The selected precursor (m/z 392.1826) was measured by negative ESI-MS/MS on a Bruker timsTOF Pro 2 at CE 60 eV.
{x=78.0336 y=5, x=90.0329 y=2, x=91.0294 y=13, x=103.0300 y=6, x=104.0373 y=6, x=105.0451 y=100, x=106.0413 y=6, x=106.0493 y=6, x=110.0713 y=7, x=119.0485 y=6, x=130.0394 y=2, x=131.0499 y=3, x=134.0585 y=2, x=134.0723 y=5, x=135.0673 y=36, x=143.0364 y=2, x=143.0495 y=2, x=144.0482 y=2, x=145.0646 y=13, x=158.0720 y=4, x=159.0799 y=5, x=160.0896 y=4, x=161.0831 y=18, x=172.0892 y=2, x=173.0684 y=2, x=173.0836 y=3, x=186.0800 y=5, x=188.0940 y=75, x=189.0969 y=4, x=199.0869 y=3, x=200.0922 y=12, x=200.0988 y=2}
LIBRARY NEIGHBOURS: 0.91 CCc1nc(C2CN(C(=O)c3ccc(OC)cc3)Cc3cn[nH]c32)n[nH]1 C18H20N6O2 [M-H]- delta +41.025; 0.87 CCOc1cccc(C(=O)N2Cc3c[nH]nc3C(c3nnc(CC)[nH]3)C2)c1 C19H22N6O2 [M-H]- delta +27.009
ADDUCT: [M-H]-
NEUTRAL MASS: 393.1913
CANDIDATE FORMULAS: C10H29F2N9OS2 (-1.5 ppm), C20H23N7O2 (-3.7 ppm), C15H29ClFN7S (+5.4 ppm), C17H29F6NS (-6.6 ppm); 79 CHNOPSFCl formulas within 10 ppm
FORMULA: C20H23N7O2
FRAGMENTS: 200.0922 C10H10N5-, 188.0940 C9H10N5-, 161.0831 C8H9N4-, 145.0646 C10H9O-, 135.0673 C6H7N4-, 110.0713 C5H8N3-, 105.0451 C6H5N2-, 91.0294 C5H3N2-
SMILES: CCc1nnc(C2CN(C(=O)c3cccc(CNC(C)=O)c3)Cc3c[nH]nc32)[nH]1
